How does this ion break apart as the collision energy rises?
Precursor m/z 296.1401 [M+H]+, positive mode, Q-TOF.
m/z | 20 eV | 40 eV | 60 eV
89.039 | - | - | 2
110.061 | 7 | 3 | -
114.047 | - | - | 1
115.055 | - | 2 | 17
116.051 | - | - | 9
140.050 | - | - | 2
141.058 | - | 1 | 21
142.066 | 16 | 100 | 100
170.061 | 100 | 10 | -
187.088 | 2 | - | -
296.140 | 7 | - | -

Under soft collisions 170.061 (C11H8NO+) leads; under hard collisions 142.066 (C10H8N+) leads.
Q: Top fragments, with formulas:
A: 170.061 C11H8NO+, 142.066 C10H8N+, 141.058 C10H7N+
Q: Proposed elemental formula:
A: C17H17N3O2
Q: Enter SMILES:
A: Cc1noc(C)c1CNC(=O)Cc1cccc2cccnc12
